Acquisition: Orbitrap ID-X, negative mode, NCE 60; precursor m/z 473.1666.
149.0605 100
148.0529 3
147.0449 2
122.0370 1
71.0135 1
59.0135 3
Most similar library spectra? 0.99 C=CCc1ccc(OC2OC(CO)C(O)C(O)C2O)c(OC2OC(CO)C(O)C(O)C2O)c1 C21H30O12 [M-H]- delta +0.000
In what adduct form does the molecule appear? [M-H]-
What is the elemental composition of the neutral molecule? C21H30O12
Assign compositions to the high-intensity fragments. 149.0605 C9H9O2-; 59.0135 C2H3O2-
